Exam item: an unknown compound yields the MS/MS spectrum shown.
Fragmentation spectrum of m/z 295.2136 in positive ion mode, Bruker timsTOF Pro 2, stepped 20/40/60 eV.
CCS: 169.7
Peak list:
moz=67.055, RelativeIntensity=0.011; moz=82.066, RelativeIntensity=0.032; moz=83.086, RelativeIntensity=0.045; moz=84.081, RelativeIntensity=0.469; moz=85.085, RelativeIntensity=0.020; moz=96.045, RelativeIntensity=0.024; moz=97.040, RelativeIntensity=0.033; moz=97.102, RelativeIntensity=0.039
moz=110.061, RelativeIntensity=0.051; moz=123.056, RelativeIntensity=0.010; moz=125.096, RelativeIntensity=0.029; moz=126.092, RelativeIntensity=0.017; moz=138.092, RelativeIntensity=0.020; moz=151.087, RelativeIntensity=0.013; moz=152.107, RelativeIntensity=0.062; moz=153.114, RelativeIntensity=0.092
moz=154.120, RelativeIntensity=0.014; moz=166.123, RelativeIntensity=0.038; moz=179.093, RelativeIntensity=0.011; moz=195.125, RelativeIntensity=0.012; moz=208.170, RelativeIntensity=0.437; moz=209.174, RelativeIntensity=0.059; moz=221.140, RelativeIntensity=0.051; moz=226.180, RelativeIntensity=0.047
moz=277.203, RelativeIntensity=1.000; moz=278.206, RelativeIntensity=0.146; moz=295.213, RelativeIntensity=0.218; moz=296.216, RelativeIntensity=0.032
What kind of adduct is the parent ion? [M+H]+
What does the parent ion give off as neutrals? H2O (water) to 277.203
What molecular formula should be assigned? C15H26N4O2
What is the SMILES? C1CN(C(=O)CC(O)CC(C)(C)C)CCC1n1ccnn1
